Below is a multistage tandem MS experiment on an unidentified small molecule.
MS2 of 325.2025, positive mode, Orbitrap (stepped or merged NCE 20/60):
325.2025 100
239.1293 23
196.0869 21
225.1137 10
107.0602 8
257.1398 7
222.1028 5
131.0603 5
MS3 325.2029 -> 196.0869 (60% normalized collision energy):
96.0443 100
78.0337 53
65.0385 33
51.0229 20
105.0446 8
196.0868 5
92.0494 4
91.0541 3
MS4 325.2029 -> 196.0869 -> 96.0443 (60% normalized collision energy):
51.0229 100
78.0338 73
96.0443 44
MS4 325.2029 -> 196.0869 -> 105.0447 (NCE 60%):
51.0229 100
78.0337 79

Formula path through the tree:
C19H25N4O+ -(C7H15NO)-> C12H10N3+
Question: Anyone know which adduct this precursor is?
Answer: [M+H]+
Question: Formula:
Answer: C19H24N4O
Question: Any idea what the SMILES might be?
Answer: n1c(-c2ccccn2)nc(N2CCOC(C(C)C)C2)c2c1CCC2
